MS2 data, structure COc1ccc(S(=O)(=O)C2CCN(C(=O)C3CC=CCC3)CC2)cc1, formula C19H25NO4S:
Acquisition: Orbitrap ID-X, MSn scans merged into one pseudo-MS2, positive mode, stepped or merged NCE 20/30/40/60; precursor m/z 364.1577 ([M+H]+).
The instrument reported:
Ion m/z, Int.
42.0338, 5
53.0383, 2
55.0541, 32
56.0493, 26
67.0540, 2
79.0538, 14
81.0695, 86
82.0649, 2
84.0805, 83
109.0646, 4
256.1000, 100
364.1570, 94
